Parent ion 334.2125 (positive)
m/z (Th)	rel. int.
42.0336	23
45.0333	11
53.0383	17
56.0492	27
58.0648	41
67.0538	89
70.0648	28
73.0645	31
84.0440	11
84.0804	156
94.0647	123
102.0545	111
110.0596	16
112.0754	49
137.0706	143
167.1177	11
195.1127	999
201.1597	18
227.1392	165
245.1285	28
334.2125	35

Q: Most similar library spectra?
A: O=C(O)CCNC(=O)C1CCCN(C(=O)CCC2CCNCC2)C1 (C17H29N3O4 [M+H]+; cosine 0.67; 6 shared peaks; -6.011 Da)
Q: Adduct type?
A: [M+H]+
Q: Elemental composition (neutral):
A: C18H27N3O3
Q: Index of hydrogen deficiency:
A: 7
Q: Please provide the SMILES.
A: COCC(C)NC(=O)C1CCCN(C(=O)Nc2cccc(C)c2)C1
Q: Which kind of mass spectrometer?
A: Orbitrap ID-X
Q: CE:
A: NCE 20/30/60 merged
